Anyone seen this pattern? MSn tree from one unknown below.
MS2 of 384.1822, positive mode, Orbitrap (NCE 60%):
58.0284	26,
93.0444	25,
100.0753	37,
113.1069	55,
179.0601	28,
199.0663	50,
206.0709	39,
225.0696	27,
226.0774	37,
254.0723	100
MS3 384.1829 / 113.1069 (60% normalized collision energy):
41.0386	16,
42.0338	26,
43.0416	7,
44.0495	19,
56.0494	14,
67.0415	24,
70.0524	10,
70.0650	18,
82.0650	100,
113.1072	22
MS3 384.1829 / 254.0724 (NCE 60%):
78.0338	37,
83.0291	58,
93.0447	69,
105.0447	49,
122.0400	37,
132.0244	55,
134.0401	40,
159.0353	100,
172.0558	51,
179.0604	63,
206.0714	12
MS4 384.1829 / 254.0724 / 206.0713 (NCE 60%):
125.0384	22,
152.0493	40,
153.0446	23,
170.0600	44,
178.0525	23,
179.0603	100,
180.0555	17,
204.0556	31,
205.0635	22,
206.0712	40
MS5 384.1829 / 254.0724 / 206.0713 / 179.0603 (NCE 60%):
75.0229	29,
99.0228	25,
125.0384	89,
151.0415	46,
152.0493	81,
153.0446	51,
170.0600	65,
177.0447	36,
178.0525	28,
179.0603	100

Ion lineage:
C20H23FN5O2+, minus C14H10FN3O2 gives C6H13N2+
C20H23FN5O2+, minus C6H14N2O gives C14H9FN3O+, minus CHFO gives C13H8N3+, minus CHN gives C12H7N2+
Precursor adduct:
[M+H]+
What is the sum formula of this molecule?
C20H22FN5O2
Resolved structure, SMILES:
CNC(=O)CCCN(C)C(=O)c1cnn(-c2ccccc2F)c1-n1cccc1
